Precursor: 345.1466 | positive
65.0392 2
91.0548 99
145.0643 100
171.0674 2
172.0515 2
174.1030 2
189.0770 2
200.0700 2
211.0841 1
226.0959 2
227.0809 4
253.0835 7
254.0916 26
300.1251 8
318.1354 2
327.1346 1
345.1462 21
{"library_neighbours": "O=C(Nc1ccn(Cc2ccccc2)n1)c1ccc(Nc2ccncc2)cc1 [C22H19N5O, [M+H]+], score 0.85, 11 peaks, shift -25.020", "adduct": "[M+H]+", "neutral_mass": "344.1386", "formula": "C19H16N6O", "fragments": "254.0916 C12H10N6O+; 253.0835 C12H9N6O+; 91.0548 C7H7+", "neutral_losses": "C7H8 (toluene) to 253.0835", "diagnostic_ions": "91.0548 = benzyl/tropylium", "rdbe": "15", "groups": "amide, benzene ring, pyrazole", "smiles": "O=C(Nc1ccn(Cc2ccccc2)n1)c1ccc(-n2cnnc2)cc1", "name": "N-(1-benzyl-1H-pyrazol-3-yl)-4-(4H-1,2,4-triazol-4-yl)benzamide", "instrument": "Bruker timsTOF Pro 2", "collision_energy": "40 eV", "ccs": "193.4"}
